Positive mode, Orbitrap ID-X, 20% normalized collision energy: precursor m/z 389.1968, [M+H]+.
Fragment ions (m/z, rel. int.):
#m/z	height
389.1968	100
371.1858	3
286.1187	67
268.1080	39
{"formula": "C23H24N4O2", "smiles": "c1(C(=O)N(CC)c2ccccc2)cc2c(=O)n(CC(C)C)c3ccccc3n2n1", "name": "N-ETHYL-5-(2-METHYLPROPYL)-4-OXO-N-PHENYL-4H,5H-PYRAZOLO[1,5-A]QUINOXALINE-2-CARBOXAMIDE"}
